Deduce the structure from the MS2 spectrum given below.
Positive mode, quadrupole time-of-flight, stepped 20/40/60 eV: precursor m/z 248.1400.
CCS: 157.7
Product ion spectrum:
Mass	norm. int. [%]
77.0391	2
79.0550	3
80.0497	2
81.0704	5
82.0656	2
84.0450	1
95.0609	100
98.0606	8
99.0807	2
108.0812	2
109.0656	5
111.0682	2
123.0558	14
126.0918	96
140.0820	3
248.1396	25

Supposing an [M+H-CH3OH]+ ion, M works out to 248.1400 + 31.0189 = 279.1589 Da.
11 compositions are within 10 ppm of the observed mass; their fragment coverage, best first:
C14H21N3O3 +2.3 ppm, 100%
C8H22N7O2P +6.0 ppm, 100%
C12H26NO4P -3.6 ppm, 99%
C9H22ClN7O +5.4 ppm, 99%
C11H22FN3O4 -1.8 ppm, 94%
Result: C14H21N3O3 (+2.3 ppm, RDBE 6). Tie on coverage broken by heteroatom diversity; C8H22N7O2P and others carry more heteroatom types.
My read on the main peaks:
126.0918 C7H12NO+, loss of C6H6N2O
123.0558 C6H7N2O+, loss of C7H11NO
109.0656 C7H9O+, loss of C6H9N3O
98.0606 C5H8NO+, loss of C8H10N2O
95.0609 C5H7N2+, loss of C8H11NO2
Which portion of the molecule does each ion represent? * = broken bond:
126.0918 *NC1CCOC1C1CC1
123.0558 *C(OC)c1cnn(C)c1
109.0656 *C1CCOC1C1CC1
95.0609 *C(*)c1cnn(C)c1
In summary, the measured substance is C1(C2OCCC2NC(=O)C(OC)c2cnn(C)c2)CC1, of composition C14H21N3O3.
